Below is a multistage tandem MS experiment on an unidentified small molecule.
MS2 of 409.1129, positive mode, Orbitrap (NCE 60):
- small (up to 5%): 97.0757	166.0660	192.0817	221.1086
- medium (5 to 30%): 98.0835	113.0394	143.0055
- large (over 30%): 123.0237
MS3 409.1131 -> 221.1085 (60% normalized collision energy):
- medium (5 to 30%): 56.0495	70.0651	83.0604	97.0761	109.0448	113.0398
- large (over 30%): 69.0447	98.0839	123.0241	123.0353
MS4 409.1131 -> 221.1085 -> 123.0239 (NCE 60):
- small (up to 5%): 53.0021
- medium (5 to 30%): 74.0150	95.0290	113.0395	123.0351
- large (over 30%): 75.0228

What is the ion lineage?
C20H20ClF2N2O3+ -(C8H6ClFO2)-> C12H14FN2O+ -(C5H10N2)-> C7H4FO+
1. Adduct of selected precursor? [M+H]+
2. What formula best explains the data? C20H19ClF2N2O3
3. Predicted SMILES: O=C(c1ccc(F)cc1)N1CCCN(C(=O)C(O)c2ccc(Cl)cc2F)CC1
